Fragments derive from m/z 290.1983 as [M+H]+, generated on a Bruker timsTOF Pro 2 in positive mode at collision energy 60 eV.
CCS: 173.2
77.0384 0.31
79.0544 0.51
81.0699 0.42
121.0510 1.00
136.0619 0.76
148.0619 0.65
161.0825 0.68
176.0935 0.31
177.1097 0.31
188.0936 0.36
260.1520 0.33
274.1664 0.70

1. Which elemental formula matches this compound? C15H23N5O
2. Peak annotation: 274.1664 C14H20N5O+, 161.0825 C8H9N4+, 148.0619 C6H6N5+, 136.0619 C5H6N5+, 121.0510 C5H5N4+
3. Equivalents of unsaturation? 7
4. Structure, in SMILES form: CC(C)(C)c1nnc2ccc(NCC3CCC(O)C3)nn12
